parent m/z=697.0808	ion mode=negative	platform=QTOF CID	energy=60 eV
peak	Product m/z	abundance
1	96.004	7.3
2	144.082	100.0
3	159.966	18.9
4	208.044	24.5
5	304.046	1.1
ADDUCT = [2M-H]-
NEUTRAL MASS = 349.0442
FORMULA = C16H15NO4S2
FRAGMENTS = 208.044 C10H10NO2S-, 159.966 C5H4O2S2-, 144.082 C10H10N-, 96.004 C5H4S-
GROUPS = carboxylic acid, aniline nitrogen, sulfonamide, benzene ring, thiophene
SMILES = O=C(O)Cc1ccc(S(=O)(=O)N2CC3(CC3)c3ccccc32)s1
